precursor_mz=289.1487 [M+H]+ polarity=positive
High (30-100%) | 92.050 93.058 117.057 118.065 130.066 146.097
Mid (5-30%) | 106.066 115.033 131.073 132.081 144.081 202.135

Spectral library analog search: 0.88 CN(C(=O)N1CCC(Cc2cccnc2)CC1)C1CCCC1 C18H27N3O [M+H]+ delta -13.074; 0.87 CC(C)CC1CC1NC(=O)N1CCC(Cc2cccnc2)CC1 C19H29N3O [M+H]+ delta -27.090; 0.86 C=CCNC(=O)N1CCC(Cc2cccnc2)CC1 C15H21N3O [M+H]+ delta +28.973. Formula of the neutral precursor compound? C15H20N4S. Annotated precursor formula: C15H21N4S+. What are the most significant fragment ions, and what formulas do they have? 146.097 C10H12N+; 144.081 C10H10N+; 131.073 C9H9N+; 130.066 C9H8N+; 118.065 C8H8N+; 117.057 C8H7N+; 93.058 C6H7N+; 92.050 C6H6N+. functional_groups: pyridine, piperidine. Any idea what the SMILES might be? c1ncccc1CC1CCN(c2nc(CC)ns2)CC1. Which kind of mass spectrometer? Bruker timsTOF Pro 2. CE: 60 eV. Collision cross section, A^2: 173.0.
